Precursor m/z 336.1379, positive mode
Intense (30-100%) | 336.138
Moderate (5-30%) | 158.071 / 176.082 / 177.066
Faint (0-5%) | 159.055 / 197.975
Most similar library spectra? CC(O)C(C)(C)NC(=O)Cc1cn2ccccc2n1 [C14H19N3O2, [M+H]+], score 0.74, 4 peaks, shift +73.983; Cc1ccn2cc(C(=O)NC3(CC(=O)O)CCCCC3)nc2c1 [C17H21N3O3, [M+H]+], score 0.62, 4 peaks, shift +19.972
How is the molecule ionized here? [M+H]+
MolecularFormula: C16H21N3O3S
Give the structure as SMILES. Cn1cnc2cc(C(=O)NS(=O)(=O)CC3CCCCC3)ccc21
MS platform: Orbitrap ID-X
Collision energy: NCE 20
